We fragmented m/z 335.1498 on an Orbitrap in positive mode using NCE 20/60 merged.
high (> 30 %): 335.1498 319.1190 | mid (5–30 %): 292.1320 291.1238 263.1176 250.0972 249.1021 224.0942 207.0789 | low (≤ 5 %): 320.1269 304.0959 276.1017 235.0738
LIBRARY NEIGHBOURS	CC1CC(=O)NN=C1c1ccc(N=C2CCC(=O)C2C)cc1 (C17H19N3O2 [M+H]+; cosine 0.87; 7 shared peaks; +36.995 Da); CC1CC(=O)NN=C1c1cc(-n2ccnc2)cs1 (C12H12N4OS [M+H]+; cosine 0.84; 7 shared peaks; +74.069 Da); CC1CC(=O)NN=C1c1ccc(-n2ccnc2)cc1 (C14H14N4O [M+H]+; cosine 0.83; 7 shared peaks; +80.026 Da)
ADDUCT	[M+H]+
CANDIDATE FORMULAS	C19H18N4O2 (-1.4 ppm), C18H22O6 (+2.6 ppm), C12H18N10S (-3.4 ppm), C16H19FN4O3 (-4.8 ppm), C15H27Cl2F3 (-5.0 ppm); 29 CHNOPSFCl formulas within 5 ppm
FORMULA	C19H18N4O2
PRECURSOR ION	C19H19N4O2+
FRAGMENTS	319.1190 C18H15N4O2+; 250.0972 C15H12N3O+; 224.0942 C14H12N2O+
RDBE	13
CLASS	Organoheterocyclic compounds > Benzimidazoles > Phenylbenzimidazoles
NAME	pimobendan
SMILES	COc1ccc(-c2nc3ccc(C4=NNC(=O)CC4C)cc3[nH]2)cc1
